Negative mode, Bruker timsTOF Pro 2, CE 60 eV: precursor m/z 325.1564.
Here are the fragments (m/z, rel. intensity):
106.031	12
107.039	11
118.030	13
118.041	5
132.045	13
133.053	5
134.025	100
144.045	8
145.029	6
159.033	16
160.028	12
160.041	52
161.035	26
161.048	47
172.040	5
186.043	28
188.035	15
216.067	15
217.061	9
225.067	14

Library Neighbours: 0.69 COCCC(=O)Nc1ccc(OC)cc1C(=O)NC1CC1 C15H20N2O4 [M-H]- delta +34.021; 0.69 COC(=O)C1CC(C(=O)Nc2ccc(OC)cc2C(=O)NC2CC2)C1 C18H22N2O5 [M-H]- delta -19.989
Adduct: [M-H]-
Formula: C19H22N2O3
Smiles: C(=O)(Nc1ccc(OC)cc1C(=O)NC1CC1)C1CC2C=CC1C2
